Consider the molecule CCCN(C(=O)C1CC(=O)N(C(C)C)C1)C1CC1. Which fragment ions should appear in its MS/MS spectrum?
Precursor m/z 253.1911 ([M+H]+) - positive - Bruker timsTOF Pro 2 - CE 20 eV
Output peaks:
72.0815 19 C4H10N+
84.0450 8 C4H6NO+
100.1128 67 C6H14N+
126.0919 2 C7H12NO+
154.1234 4 C9H16NO+
182.1186 100 C10H16NO2+
211.1450 17 C11H19N2O2+
253.1919 53 C14H25N2O2+
Collision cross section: 161.9
